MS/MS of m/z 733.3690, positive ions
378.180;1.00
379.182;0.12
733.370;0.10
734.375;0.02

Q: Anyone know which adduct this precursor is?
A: [2M+Na]+
Q: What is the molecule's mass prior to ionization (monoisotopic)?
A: 355.1896
Q: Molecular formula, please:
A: C20H25N3O3
Q: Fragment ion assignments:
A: 378.180 C20H25N3NaO3+
Q: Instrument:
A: Bruker timsTOF Pro 2
Q: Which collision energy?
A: 20 eV
Q: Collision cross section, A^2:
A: 265.2
